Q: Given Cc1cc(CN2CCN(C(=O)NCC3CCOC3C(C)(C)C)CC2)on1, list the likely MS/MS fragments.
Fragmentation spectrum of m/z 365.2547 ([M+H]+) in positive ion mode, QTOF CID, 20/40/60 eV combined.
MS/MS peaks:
85.0763 (34) <C4H9N2+>
182.1306 (100) <C9H16N3O+>
182.1538 (39) <C11H20NO+>
CCS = 272.1
